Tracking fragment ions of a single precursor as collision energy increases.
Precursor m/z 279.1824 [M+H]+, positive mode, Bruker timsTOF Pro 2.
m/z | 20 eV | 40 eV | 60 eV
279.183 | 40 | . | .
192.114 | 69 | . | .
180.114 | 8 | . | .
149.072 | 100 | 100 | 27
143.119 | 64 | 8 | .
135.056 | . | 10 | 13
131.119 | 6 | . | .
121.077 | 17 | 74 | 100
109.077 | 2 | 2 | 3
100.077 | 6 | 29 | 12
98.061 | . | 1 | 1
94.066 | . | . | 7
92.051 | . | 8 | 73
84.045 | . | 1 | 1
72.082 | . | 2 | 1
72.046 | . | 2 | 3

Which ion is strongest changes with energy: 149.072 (C8H9N2O+) at the low end, 121.077 (C7H9N2+) at the high end.
{"fragments": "192.114 C10H14N3O+, 149.072 C8H9N2O+, 143.119 C7H15N2O+, 135.056 C7H7N2O+, 121.077 C7H9N2+, 100.077 C5H10NO+, 92.051 C6H6N+", "formula": "C14H22N4O2", "smiles": "CCNC(=O)CCN(C)CC(=O)Nc1ccc(C)cn1"}
